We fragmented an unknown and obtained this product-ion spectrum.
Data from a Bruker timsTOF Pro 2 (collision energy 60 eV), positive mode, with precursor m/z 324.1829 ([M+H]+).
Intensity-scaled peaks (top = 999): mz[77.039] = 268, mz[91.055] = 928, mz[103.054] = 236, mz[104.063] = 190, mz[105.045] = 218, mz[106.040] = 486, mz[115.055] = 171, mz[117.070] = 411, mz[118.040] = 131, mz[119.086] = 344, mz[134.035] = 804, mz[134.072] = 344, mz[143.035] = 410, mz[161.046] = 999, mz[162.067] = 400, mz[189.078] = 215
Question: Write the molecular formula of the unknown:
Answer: C18H21N5O
Question: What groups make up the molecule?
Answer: amide; benzene ring; pyrazole
Question: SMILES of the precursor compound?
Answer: CCn1cc(-c2n[nH]cc2C(=O)NCCc2cccc(C)c2)cn1
